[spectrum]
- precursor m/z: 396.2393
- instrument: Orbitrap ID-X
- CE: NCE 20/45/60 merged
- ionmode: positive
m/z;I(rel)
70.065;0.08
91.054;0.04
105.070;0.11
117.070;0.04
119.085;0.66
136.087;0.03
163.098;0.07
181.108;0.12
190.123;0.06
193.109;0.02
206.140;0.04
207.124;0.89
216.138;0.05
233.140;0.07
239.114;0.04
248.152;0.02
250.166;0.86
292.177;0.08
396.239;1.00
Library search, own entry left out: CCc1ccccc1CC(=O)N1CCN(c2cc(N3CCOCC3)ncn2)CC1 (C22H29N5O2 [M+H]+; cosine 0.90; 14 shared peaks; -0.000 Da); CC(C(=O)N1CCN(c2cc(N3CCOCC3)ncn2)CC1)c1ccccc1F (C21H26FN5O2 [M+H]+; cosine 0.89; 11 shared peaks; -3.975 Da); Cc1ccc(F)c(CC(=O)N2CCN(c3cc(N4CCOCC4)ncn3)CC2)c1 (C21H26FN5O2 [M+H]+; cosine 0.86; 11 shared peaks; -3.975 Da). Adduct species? [M+H]+. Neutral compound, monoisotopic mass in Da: 395.2321. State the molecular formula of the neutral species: C22H29N5O2. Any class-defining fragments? 91.054 = benzyl/tropylium. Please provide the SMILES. CCc1cccc(CC(=O)N2CCN(c3cc(N4CCOCC4)ncn3)CC2)c1.
